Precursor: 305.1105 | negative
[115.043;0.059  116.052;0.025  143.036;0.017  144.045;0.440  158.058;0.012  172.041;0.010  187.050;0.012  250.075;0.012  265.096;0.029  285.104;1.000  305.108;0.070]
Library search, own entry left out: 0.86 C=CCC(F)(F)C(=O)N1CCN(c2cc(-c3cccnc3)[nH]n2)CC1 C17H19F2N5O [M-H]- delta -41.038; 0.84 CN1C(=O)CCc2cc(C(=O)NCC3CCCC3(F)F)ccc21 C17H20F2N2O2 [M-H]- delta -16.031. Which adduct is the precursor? [M-H]-. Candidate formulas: C16H16F2N2O2 (-0.7 ppm), C11H22N4O2S2 (-2.1 ppm), C11H17ClF2N6 (+2.1 ppm), C10H21ClF2N2O4 (+6.5 ppm); 41 CHNOPSFCl formulas within 10 ppm. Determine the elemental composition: C16H16F2N2O2. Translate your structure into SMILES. CC1CCC(F)(F)CN1C(=O)c1cc2ccccc2c(=O)[nH]1. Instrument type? Bruker timsTOF Pro 2. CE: 20/40/60 eV combined. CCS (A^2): 246.0.
